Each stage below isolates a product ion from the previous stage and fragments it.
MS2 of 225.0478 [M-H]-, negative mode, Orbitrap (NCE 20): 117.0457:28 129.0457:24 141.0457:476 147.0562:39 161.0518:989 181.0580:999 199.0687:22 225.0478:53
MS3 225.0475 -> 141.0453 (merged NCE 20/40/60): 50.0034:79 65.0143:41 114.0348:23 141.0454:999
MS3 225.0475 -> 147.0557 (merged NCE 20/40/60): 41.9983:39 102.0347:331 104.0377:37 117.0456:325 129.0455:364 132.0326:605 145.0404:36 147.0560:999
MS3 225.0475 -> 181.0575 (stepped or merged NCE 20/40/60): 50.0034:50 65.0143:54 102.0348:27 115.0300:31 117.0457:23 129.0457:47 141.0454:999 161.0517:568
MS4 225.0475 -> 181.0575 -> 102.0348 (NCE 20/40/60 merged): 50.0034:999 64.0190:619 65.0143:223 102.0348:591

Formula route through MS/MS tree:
C10H7F2N2O2- -(CH2F2O2)-> C9H5N2-
C10H7F2N2O2- -(CO2)-> C9H7F2N2- -(C2H3F2N)-> C7H4N-
Q: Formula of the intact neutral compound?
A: C10H8F2N2O2
Q: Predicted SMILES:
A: Cn1c(C(F)(F)C(=O)O)nc2ccccc21
